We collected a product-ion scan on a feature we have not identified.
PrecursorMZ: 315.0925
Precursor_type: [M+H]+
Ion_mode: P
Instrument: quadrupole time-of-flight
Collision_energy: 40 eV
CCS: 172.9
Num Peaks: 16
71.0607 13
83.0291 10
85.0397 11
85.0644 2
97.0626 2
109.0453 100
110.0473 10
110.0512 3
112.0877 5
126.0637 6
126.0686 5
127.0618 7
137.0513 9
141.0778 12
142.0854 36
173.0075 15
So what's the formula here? C12H15FN4O3S
Report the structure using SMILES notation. o1nc(N(C)C)nc1CNS(=O)(=O)c1ccc(C)c(F)c1
What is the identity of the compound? N-{[3-(dimethylamino)-1,2,4-oxadiazol-5-yl]methyl}-3-fluoro-4-methylbenzene-1-sulfonamide
